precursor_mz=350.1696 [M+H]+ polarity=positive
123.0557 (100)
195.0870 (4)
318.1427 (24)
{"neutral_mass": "349.1613", "formula": "C15H22F3N3O3", "fragments": "318.1427 C14H19F3N3O2+, 195.0870 C8H12F3NO+, 123.0557 C6H7N2O+", "smiles": "COCc1nn(C)cc1C(=O)N1CC(C)(C)OC(C)(C(F)(F)F)C1", "instrument": "Bruker timsTOF Pro 2", "collision_energy": "40 eV", "ccs": "174.9"}
